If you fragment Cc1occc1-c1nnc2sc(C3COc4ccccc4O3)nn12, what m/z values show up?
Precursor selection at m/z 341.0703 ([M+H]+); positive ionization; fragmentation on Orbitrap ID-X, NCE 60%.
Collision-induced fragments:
strong (> 30 %)	70.9945, 108.0439, 135.0436, 233.0493
medium (5–30 %)	43.0176, 79.0537, 95.0487, 107.0361, 107.0486, 145.0392
weak (≤ 5 %)	44.9791, 77.0381, 90.0333, 106.0282, 121.0392, 152.0159, 163.0499, 166.0192, 180.0225, 207.0333
